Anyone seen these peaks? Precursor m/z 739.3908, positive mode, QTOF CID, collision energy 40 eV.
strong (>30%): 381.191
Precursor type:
[2M+Na]+
Identify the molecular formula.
C19H26N4O3
Formula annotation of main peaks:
381.191 C19H26N4NaO3+
